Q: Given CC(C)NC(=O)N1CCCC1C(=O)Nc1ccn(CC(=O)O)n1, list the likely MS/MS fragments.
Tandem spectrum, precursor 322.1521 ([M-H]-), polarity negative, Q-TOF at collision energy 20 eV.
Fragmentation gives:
| m/z | rel. int. | ion |
|---|---|---|
| 193.1092 | 100 | C9H13N4O- |
| 322.1529 | 23 | C14H20N5O4- |
| 181.0984 | 12 | C9H13N2O2- |
| 237.1002 | 10 | C10H13N4O3- |
| 153.0673 | 7 | C7H9N2O2- |
| 113.0719 | 4 | C5H9N2O- |
| 198.1245 | 4 | C9H16N3O2- |
| 96.0571 | 3 | C4H6N3- |
CCS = 170.9
